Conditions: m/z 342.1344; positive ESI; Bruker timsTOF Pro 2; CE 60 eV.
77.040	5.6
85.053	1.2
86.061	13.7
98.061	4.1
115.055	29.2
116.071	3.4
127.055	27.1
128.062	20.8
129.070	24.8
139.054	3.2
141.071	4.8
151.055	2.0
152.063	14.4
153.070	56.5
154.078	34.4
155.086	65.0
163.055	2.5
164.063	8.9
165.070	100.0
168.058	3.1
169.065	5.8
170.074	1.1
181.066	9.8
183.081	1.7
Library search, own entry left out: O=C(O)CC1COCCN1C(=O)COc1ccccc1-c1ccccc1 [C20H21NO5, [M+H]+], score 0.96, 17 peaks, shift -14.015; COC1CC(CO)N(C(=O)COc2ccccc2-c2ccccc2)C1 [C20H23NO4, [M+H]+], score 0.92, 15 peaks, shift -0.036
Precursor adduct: [M+H]+
Formula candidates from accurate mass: C19H19NO5 (+2.3 ppm), C9H17F6N5O2 (-4.5 ppm), C13H20N5O4P (+5.4 ppm), C12H24FN3O3S2 (+8.2 ppm); 57 CHNOPSFCl formulas within 10 ppm
Molecular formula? C19H19NO5
Assign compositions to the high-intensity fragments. 165.070 C13H9+; 155.086 C12H11+; 154.078 C12H10+; 153.070 C12H9+; 152.063 C12H8+
Which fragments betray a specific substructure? 77.040 = phenyl
Any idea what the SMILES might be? O=C(O)C1COCCN1C(=O)COc1ccccc1-c1ccccc1
Identify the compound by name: 4-(2-{[1,1'-biphenyl]-2-yloxy}acetyl)morpholine-3-carboxylic acid
